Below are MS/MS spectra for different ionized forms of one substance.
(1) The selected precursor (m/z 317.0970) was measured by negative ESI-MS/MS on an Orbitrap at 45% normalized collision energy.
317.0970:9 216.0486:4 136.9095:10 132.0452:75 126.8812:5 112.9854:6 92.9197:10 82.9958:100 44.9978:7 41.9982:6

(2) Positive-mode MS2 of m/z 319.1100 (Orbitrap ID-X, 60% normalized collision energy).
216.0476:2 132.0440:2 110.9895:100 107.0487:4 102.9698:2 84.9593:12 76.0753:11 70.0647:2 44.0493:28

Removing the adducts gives 318.1043 from 317.0970 as [M-H]-; 318.1027 from 319.1100 as [M+H]+.
What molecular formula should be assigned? C16H18N2O3S. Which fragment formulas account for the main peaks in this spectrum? from the [M+H]+ precursor, 110.9895 C5H3OS+, 76.0753 C3H10NO+, 44.0493 C2H6N+. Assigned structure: COCCNC(=O)Cc1ccc(NC(=O)c2ccsc2)cc1.
